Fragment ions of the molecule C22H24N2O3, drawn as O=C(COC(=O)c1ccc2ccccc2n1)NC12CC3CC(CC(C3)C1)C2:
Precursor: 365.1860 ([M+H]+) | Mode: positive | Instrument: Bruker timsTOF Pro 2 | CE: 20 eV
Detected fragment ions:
Large	365.186,135.117
Medium	258.149,175.076
Collision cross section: 191.4
